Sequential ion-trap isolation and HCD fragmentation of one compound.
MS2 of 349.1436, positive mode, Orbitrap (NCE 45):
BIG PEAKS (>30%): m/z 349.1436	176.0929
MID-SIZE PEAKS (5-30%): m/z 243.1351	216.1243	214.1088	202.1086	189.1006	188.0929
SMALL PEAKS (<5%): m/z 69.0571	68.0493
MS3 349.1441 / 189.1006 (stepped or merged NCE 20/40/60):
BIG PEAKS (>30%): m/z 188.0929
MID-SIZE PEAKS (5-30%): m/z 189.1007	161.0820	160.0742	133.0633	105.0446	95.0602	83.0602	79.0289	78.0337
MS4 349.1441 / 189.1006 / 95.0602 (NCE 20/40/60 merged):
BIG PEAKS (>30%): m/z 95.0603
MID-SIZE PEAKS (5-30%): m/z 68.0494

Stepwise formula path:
C15H21N6O2S+, minus C6H10NO2S gives C9H11N5+
Ion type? [M+H]+
What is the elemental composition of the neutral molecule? C15H20N6O2S
2D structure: Cc1cnn(-c2cc(N3CCN(S(=O)(=O)C4CC4)CC3)ncn2)c1
